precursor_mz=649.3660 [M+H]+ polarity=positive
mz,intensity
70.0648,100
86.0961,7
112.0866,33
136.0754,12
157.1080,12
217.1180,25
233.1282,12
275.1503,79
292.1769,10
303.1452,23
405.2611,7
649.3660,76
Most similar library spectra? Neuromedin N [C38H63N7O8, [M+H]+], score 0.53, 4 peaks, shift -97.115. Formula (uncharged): C30H48N8O8. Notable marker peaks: 136.0754 = tyrosine immonium; 86.0961 = leucine/isoleucine immonium; 70.0648 = pyrrolinium (proline/pyrrolidine immonium). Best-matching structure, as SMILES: CC(C)CC(NC(=O)C(Cc1ccc(O)cc1)NC(=O)C(N)CCCN=C(N)N)C(=O)N1CCCC1C(=O)NC(C(=O)O)C(C)O. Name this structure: proctolin. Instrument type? Orbitrap ID-X. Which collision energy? NCE 20/45/60 merged.
